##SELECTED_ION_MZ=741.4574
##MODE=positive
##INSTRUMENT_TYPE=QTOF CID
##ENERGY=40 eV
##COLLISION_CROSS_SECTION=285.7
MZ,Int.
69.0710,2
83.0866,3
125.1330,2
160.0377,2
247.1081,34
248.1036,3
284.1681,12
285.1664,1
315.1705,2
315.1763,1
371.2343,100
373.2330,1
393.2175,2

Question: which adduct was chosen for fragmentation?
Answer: [2M+H]+
Question: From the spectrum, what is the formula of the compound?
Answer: C22H30N2O3
Question: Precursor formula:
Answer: C44H61N4O6+
Question: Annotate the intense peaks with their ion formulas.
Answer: 371.2343 C22H31N2O3+, 247.1081 C13H15N2O3+, 83.0866 C6H11+
Question: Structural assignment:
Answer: CC(C)=CC1C(C(=O)Nc2cccc(C(=O)N3CCOCC3)c2C)C1(C)C
